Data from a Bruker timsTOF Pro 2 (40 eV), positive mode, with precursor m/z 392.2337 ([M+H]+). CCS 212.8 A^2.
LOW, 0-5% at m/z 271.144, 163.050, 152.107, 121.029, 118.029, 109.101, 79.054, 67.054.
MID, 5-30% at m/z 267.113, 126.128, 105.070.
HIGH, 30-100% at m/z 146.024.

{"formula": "C24H29N3O2", "smiles": "O=C(NCCc1ccccc1)c1ccc(NC(=O)N2CCC(C3CCC3)C2)cc1"}
